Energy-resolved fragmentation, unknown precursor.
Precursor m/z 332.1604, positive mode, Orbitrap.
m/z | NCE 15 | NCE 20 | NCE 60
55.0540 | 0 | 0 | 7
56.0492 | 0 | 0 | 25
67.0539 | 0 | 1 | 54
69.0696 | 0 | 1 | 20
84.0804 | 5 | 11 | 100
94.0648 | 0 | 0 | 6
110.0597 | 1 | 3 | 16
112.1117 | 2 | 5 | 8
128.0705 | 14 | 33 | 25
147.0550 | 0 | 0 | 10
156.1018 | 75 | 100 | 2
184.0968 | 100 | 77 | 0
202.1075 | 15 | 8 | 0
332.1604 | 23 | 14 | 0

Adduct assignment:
[M+H]+
Propose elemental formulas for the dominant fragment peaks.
156.1018 C8H14NO2+, 128.0705 C6H10NO2+, 110.0597 C6H8NO+, 84.0804 C5H10N+, 69.0696 C5H9+, 67.0539 C5H7+, 56.0492 C3H6N+
Molecular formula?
C17H21N3O4
What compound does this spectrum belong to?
ethyl 1-[3-(4-methoxyphenyl)-1,2,4-oxadiazol-5-yl]piperidine-4-carboxylate
Structural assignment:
CCOC(=O)C1CCN(c2nc(-c3ccc(OC)cc3)no2)CC1
